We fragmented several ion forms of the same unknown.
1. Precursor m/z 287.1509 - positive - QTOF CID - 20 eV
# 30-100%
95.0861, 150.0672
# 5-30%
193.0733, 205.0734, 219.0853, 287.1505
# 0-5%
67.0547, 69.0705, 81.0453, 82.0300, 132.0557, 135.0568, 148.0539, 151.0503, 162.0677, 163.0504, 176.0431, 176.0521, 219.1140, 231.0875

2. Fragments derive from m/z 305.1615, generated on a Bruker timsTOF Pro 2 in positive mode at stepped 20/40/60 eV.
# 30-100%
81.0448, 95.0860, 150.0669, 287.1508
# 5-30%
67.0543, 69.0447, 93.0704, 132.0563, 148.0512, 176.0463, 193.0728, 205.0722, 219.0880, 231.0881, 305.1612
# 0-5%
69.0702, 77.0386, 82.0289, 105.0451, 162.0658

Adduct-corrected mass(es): 304.1542 from 287.1509 as [M+H-H2O]+, 304.1542 from 305.1615 as [M+H]+.
1. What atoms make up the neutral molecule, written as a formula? C15H20N4O3
2. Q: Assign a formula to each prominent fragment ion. from the [M+H]+ precursor, 287.1508 C15H19N4O2+, 150.0669 C7H8N3O+, 95.0860 C7H11+, 81.0448 C4H5N2+, 67.0543 C5H7+
3. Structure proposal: CC1(C)CCC(CNC(=O)c2cc(Cn3cccn3)on2)O1
